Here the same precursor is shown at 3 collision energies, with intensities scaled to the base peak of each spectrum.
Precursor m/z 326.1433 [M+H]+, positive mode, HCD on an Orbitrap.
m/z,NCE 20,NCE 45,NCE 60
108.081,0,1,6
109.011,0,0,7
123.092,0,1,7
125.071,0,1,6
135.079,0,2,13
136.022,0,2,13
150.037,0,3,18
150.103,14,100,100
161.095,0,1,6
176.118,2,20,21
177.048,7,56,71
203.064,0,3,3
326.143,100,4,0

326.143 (C17H20N5S+) is most intense at low collision energy but is overtaken by 150.103 (C8H12N3+) at high collision energy.
Formula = C17H19N5S
Smiles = C1CN(c2nc3ccccc3s2)CCN1c1ncc(CC)cn1
